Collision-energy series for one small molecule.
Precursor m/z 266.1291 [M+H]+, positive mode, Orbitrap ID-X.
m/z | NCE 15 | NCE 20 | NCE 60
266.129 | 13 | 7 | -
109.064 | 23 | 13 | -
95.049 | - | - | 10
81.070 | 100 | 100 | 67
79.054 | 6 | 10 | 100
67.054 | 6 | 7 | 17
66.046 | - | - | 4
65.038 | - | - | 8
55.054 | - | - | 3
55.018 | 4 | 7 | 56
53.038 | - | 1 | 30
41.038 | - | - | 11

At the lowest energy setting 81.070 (C6H9+) is the base peak; at the highest, 79.054 (C6H7+) is.
{"fragments": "81.070 C6H9+, 79.054 C6H7+, 67.054 C5H7+, 53.038 C4H5+, 41.038 C3H5+", "formula": "C16H15N3O", "smiles": "c1cc(-c2noc(C3CC3C3CC3)n2)c2cc[nH]c2c1"}
